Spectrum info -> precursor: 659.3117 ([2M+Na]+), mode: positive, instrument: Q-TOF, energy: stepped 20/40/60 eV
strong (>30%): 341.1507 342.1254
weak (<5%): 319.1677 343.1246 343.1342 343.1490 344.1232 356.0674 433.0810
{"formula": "C14H26N2O4S", "fragments": "341.1507 C14H26N2NaO4S+", "rdbe": "3"}
